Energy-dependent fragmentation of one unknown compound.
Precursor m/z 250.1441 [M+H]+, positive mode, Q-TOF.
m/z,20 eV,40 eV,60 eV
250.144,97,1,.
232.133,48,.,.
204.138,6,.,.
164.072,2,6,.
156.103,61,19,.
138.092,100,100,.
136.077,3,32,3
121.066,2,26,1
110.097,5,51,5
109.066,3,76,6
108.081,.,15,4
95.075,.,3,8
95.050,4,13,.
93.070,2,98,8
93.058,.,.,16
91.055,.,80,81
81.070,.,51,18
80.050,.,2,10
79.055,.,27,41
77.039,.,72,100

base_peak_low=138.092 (C8H12NO+); base_peak_high=77.039 (C6H5+)
1. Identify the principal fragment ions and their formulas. 232.133 C14H18NO2+, 156.103 C8H14NO2+, 138.092 C8H12NO+, 136.077 C8H10NO+, 121.066 C8H9O+, 110.097 C7H12N+, 109.066 C7H9O+, 108.081 C7H10N+
2. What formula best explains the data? C14H19NO3
3. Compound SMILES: O=C(O)C1CC12CCN(C(=O)C1CC=CC1)CC2
